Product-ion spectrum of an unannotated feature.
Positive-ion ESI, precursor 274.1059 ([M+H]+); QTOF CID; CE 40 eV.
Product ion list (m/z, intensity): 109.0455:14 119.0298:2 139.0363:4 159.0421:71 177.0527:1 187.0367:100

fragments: 187.0367 C9H6F3O+, 159.0421 C8H6F3+
formula: C13H14F3NO2
smiles: Cc1ccc(C(=O)NC2CC(O)C2)cc1C(F)(F)F
